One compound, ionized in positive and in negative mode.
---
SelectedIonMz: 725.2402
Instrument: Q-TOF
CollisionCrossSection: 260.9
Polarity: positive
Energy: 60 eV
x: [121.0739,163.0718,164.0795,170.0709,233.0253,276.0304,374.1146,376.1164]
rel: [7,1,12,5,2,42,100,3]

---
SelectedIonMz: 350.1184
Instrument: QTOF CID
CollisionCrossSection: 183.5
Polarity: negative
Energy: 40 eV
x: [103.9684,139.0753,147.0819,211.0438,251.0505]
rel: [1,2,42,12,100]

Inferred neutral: 351.1255 from 725.2402 as [2M+Na]+, 351.1257 from 350.1184 as [M-H]-
- Predicted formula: C16H21N3O4S
- Which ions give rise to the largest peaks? from the [M-H]- precursor, 211.0438 C10H11O3S-, 147.0819 C10H11O-
- Proposed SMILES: CC(C)Cc1nnc(NS(=O)(=O)c2cccc3c2OC(C)(C)C3)o1
